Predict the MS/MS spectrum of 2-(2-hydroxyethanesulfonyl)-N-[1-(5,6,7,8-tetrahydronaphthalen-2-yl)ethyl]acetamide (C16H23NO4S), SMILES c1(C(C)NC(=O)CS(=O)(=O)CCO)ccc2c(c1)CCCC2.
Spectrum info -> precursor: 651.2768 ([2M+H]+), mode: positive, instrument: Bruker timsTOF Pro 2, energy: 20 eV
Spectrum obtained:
159.1176 (53) C12H15+
168.0336 (4) C4H10NO4S+
194.0490 (5) C6H12NO4S+
326.1424 (100) C16H24NO4S+
CCS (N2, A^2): 244.8
